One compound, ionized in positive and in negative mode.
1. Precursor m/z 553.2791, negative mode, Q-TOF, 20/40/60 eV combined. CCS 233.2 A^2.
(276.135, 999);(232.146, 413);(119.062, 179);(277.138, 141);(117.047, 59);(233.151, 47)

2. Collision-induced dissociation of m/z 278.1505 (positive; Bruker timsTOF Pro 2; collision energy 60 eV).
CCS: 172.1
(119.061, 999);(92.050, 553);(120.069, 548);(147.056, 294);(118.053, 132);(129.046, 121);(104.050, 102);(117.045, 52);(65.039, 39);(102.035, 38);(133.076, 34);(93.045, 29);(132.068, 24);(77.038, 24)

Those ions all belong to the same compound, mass 277.1432 from 553.2791 as [2M-H]-; 277.1432 from 278.1505 as [M+H]+.
formula	C14H19N3O3
fragments	from the [M+H]+ precursor, 147.056 C8H7N2O+; 120.069 C7H8N2+; 119.061 C7H7N2+; 118.053 C7H6N2+; 92.050 C6H6N+
smiles	CC(C)CC(NC(=O)c1ccnc2c1CCN2)C(=O)O
name	(2R)-4-methyl-2-({1H,2H,3H-pyrrolo[2,3-b]pyridin-4-yl}formamido)pentanoic acid
